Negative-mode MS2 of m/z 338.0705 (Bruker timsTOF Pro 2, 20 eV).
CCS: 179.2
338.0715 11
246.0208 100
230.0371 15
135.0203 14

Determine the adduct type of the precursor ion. [M-H]-
Formula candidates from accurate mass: C18H14ClN3O2 (+0.9 ppm), C9H20Cl2FN3O5 (+4.0 ppm), C8H20ClFN3O6P (+4.6 ppm); 88 CHNOPSFCl formulas within 10 ppm
Write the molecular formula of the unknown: C18H14ClN3O2
Annotate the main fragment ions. 246.0208 C12H7ClN2O2-, 135.0203 C6H3N2O2-
What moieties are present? amide; benzene ring; pyridine; aryl chloride
Annotated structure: O=C(Nc1ncccc1OCc1ccncc1)c1ccc(Cl)cc1
